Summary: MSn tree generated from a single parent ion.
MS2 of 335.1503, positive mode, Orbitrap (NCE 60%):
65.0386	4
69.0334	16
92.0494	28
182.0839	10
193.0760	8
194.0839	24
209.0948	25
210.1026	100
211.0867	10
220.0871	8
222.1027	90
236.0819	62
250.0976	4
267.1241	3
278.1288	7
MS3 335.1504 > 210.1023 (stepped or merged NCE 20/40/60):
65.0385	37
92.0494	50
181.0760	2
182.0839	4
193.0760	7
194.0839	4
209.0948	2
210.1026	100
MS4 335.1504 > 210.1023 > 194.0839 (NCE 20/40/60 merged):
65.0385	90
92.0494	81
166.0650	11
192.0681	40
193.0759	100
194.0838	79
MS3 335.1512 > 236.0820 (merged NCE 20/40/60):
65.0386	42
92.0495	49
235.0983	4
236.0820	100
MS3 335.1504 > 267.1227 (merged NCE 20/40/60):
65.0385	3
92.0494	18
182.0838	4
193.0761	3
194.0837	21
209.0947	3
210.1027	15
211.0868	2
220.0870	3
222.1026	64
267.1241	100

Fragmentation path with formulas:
C19H19N4O2+ -(C6H7NO2)-> C13H12N3+ -(H2N)-> C13H10N2+
C19H19N4O2+ -(C5H9NO)-> C14H10N3O+
C19H19N4O2+ -(C4H4O)-> C15H15N4O+
Question: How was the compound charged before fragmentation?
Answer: [M+H]+
Question: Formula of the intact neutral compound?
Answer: C19H18N4O2
Question: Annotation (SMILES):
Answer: O=C(CNC(=O)C1CC1)Nc1ccc(-n2cnc3ccccc32)cc1
